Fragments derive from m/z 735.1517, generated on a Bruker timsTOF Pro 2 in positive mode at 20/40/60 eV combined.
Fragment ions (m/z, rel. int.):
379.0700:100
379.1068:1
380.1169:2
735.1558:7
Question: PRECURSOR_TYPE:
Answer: [2M+Na]+
Question: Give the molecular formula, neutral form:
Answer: C16H15F3N2O2S
Question: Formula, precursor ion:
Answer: C32H30F6N4NaO4S2+
Question: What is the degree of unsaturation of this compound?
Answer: 9
